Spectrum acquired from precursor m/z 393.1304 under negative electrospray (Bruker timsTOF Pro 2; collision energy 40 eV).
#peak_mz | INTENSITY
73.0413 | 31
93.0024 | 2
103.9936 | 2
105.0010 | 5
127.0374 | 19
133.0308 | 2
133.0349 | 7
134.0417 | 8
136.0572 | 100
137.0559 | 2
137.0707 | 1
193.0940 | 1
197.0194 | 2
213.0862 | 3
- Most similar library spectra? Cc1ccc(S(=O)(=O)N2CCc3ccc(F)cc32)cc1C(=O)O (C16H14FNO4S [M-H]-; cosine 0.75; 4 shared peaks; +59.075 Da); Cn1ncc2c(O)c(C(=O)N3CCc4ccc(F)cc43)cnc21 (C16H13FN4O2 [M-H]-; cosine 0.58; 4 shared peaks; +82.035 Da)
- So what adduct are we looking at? [M+HCOO]-
- Formula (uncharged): C15H22F2N2O3S
- Putative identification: 1-[2-(2,4-difluorophenyl)ethyl]-3-[1-(ethanesulfonyl)propan-2-yl]-3-methylurea
- Assigned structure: CCS(=O)(=O)CC(C)N(C)C(=O)NCCc1ccc(F)cc1F
